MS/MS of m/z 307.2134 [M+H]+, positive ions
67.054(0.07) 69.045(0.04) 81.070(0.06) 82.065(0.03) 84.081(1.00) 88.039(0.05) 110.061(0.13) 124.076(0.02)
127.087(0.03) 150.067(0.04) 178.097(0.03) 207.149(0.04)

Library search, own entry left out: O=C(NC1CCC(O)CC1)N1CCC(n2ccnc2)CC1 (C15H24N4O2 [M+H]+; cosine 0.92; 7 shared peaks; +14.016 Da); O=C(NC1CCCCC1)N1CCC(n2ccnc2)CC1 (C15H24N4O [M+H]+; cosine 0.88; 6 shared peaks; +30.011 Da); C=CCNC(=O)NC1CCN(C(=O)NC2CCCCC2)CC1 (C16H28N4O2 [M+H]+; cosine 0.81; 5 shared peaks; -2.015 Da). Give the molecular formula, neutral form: C16H26N4O2. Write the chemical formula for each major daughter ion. 207.149 C12H19N2O+; 110.061 C6H8NO+; 84.081 C5H10N+; 81.070 C6H9+; 67.054 C5H7+. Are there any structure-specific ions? 84.081 = tetrahydropyridinium (piperidine type). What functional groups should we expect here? methoxy, urea, piperidine, imidazole. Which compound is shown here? 4-(1H-imidazol-1-yl)-N-(2-methoxycyclohexyl)piperidine-1-carboxamide. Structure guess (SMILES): COC1CCCCC1NC(=O)N1CCC(n2ccnc2)CC1. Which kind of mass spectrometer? Bruker timsTOF Pro 2. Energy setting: 40 eV. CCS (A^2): 169.3.
